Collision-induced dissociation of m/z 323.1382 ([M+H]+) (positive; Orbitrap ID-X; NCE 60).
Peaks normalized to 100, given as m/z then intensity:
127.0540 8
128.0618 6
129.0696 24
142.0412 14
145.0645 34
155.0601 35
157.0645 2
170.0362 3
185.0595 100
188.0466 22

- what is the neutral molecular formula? C19H18N2O3
- What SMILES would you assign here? COc1cc2ccccc2cc1C(=O)Nc1onc2c1CCCC2
